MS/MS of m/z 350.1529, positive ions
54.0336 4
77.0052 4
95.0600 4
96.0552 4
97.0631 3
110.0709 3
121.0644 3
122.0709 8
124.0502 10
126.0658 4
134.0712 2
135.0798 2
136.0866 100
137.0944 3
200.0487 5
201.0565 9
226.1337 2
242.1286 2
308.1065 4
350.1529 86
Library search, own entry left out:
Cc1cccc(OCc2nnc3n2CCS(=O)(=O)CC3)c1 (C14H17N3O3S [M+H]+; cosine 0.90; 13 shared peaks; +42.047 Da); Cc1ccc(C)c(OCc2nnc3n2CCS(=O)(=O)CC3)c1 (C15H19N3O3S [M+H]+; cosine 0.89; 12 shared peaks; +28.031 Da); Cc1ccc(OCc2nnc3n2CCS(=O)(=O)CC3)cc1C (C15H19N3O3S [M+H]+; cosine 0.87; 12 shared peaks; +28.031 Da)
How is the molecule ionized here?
[M+H]+
What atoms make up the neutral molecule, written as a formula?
C17H23N3O3S
Annotated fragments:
201.0565 C7H11N3O2S+; 136.0866 C7H10N3+; 124.0502 C5H6N3O+
Suggested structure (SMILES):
Cc1ccc(C(C)C)c(OCc2nnc3n2CCS(=O)(=O)CC3)c1
Instrument:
Orbitrap ID-X
Collision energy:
NCE 15/20/45/60 merged
